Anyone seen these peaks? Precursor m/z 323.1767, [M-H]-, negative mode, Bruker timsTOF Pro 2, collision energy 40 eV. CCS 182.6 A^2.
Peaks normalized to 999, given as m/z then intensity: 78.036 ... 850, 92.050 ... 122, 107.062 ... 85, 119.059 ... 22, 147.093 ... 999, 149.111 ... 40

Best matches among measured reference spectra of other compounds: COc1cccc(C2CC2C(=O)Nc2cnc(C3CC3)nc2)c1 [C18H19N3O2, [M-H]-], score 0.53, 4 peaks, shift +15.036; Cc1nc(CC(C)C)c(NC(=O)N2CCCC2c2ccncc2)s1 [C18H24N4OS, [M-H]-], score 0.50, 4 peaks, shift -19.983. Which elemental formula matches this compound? C20H24N2O2. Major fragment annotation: 149.111 C9H13N2-, 147.093 C9H11N2-, 107.062 C6H7N2-, 92.050 C6H6N-, 78.036 C5H4N-. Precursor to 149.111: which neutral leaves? C11H10O2. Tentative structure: CCCN(Cc1ncccc1C(=O)O)C1CCc2ccccc2C1.
